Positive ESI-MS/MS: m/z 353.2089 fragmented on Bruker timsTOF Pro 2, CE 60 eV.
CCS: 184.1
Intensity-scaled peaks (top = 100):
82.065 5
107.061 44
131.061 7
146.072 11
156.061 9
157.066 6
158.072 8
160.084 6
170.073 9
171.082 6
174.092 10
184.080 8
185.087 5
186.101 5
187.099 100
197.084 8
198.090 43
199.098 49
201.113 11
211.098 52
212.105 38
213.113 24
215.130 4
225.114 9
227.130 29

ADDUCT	[M+H]+
FORMULA	C19H24N6O
SMILES	CCC(C)(C#N)C(=O)N1CCC(c2nccc(-c3cnn(C)c3)n2)CC1
